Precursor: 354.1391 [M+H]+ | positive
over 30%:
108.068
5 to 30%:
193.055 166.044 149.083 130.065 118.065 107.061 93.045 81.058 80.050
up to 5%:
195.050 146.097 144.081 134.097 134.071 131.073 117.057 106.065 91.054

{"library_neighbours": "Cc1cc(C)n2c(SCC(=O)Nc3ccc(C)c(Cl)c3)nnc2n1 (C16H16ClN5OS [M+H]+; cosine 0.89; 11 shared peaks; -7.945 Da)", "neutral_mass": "353.1310", "formula": "C18H19N5OS", "fragments": "193.055 C8H9N4S+, 149.083 C7H9N4+, 81.058 C5H7N+", "smiles": "Cc1cc(C)n2c(SCC(=O)N3c4ccccc4CC3C)nnc2n1", "instrument": "Bruker timsTOF Pro 2", "collision_energy": "60 eV", "ccs": "185.6"}
